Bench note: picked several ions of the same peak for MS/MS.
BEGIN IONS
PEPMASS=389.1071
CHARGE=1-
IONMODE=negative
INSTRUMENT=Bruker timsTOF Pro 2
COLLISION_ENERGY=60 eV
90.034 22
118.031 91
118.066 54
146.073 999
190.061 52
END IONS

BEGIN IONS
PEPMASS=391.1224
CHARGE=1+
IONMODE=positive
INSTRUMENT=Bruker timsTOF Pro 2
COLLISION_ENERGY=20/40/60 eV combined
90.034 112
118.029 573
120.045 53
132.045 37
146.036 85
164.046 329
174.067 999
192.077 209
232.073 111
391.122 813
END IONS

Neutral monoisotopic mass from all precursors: 390.1144 from 389.1071 as [M-H]-, 390.1151 from 391.1224 as [M+H]+.
- Which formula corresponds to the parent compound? C18H16F2N4O4
- What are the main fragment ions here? from the [M-H]- precursor, 190.061 C9H8N3O2-; 146.073 C8H8N3-; 118.066 C8H8N-
- What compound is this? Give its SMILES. CCn1nnc2cc(C(=O)OCC(=O)Nc3ccccc3OC(F)F)ccc21
